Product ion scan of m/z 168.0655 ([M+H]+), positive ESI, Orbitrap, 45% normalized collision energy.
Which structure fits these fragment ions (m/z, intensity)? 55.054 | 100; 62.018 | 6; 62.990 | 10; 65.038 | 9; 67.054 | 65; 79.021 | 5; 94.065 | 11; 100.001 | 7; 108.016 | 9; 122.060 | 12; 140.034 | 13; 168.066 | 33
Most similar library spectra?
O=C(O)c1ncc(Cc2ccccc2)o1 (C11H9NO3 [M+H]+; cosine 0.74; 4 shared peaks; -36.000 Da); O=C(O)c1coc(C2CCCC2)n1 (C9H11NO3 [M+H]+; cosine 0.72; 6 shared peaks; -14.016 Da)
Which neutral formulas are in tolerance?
C8H9NO3 (-0.1 ppm), C6H11F2NS (+1.2 ppm)
Elemental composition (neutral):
C8H9NO3
Which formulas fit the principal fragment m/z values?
140.034 C6H6NO3+; 122.060 C7H8NO+; 55.054 C4H7+
Give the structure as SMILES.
O=C(O)c1coc(C2CCC2)n1
